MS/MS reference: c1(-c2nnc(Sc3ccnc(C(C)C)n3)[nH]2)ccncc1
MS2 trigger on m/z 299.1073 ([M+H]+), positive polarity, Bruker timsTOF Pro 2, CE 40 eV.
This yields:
105.045: 100 | 123.014: 34 | 140.053: 15 | 150.025: 13 | 175.033: 10 | 178.032: 11 | 179.039: 19 | 198.103: 10 | 202.044: 15 | 214.109: 17 | 223.098: 11 | 224.099: 8 | 228.056: 9 | 229.063: 9 | 239.129: 11 | 240.126: 16 | 244.091: 12 | 255.070: 11 | 283.077: 25 | 299.108: 33
